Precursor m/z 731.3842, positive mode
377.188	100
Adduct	[2M+Na]+
Formula	C18H30N2O3S
Precursor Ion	C36H60N4NaO6S2+
Instrument	Bruker timsTOF Pro 2
Collision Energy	40 eV
Ccs	270.2
